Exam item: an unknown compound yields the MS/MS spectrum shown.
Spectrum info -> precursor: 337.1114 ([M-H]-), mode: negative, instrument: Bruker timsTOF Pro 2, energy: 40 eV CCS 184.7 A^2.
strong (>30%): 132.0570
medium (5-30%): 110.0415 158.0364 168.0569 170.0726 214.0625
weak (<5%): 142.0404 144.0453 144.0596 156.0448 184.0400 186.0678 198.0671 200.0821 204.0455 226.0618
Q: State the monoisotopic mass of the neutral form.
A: 338.1179
Q: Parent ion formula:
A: C18H14FN4O2-
Q: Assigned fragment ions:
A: 170.0726 C10H8N3-; 158.0364 C8H4N3O-; 132.0570 C7H6N3-
Q: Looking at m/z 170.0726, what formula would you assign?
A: C10H8N3-
Q: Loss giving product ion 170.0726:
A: C8H6FNO2
Q: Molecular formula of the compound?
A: C18H15FN4O2
Q: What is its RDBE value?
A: 13
Q: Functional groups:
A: amide; lactam; benzene ring; imidazole; aryl fluoride
Q: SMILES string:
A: O=C(Nc1nc2ccccc2[nH]1)C1CC(=O)N(c2ccccc2F)C1
